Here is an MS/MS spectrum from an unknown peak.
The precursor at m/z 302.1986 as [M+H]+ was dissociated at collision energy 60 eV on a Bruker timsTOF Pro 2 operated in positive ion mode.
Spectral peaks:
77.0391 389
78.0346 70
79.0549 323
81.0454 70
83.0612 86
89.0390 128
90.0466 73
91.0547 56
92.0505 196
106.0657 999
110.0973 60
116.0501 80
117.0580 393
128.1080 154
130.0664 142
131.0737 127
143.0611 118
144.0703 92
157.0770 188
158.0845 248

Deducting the [M+H]+ adduct from the precursor gives 302.1986 - 1.0073 = 301.1913 Da.
10 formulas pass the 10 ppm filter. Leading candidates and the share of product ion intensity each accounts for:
C13H24FN5O2 -0.3 ppm, 79%
C14H28N3O2P -2.0 ppm, 78%
C15H28ClN3O -2.5 ppm, 17%
C16H23N5O +3.5 ppm, 89%
C13H27N5OS -7.7 ppm, 57%
Taking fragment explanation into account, C16H23N5O ranks highest (+3.5 ppm; RDBE 8).
With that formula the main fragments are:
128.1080 C7H14NO+, loss of C9H10N4
106.0657 C7H8N+, loss of C9H16N4O
92.0505 C6H6N+, loss of C10H18N4O
90.0466 C7H6+, loss of C9H18N5O
89.0390 C7H5+, loss of C9H19N5O
79.0549 C6H7+, loss of C10H17N5O
77.0391 C6H5+, loss of C10H19N5O
Structural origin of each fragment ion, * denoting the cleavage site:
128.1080 *CN1CC(C)OC(C)C1
106.0657 *Cc1cccnc1C
92.0505 *c1cccnc1C
Assigned: (2R,6S)-2,6-dimethyl-4-({1-[(2-methylpyridin-3-yl)methyl]-1H-1,2,3-triazol-4-yl}methyl)morpholine / C16H23N5O / Cc1ncccc1Cn1cc(CN2CC(C)OC(C)C2)nn1
